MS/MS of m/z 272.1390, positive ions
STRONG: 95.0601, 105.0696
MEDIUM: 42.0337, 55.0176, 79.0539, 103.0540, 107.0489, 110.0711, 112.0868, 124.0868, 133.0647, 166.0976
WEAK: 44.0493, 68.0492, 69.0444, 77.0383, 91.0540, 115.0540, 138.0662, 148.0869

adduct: [M+H]+
candidate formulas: C12H21ClF3N (+1.0 ppm), C15H17N3O2 (-1.3 ppm), C7H19ClFN7O (-2.4 ppm), C10H20F3N3S (-4.7 ppm); 10 CHNOPSFCl formulas within 5 ppm
formula: C15H17N3O2
smiles: Cc1n[nH]c(C)c1NC(=O)C1COc2ccccc2C1
instrument: Orbitrap ID-X
collision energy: NCE 60%
